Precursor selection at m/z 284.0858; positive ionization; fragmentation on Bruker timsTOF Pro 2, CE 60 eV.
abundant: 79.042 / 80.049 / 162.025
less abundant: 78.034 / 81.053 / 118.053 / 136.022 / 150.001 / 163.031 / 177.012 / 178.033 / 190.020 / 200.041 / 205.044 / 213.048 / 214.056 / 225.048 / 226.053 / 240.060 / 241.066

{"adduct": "[M+H]+", "formula": "C15H13N3OS", "rdbe": "11", "smiles": "CCc1ccc2nc(NC(=O)c3ccncc3)sc2c1"}
